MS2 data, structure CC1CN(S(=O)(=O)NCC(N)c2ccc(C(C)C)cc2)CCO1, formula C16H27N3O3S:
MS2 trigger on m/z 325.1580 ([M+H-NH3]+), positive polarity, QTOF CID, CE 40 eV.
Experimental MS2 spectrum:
91.055: 18 C7H7+
94.053: 59
98.061: 100 C5H8NO+
100.076: 30 C5H10NO+
105.070: 22 C8H9+
118.066: 96 C8H8N+
146.097: 27 C10H12N+
147.117: 42 C11H15+
